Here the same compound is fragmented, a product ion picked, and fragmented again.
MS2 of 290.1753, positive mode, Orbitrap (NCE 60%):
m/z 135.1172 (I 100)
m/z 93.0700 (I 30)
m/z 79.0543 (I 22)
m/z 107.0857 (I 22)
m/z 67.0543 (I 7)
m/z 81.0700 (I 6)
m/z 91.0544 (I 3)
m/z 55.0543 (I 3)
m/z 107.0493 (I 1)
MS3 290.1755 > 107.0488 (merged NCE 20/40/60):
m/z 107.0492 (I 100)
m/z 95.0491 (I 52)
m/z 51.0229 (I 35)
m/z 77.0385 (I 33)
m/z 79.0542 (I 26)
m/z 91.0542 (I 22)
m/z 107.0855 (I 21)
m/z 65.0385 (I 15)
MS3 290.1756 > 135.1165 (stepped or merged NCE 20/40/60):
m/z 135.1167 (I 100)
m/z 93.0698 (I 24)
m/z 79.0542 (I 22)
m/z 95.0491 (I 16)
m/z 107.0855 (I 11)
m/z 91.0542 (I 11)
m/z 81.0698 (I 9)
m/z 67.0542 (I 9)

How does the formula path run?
C17H24NO3+ -(C7H9NO3)-> C10H15+
{"adduct": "[M+H]+", "formula": "C17H23NO3", "smiles": "COCc1ccc(C(=O)NC23CC4CC(CC(C4)C2)C3)o1", "name": "N-(adamantan-1-yl)-5-(methoxymethyl)furan-2-carboxamide"}
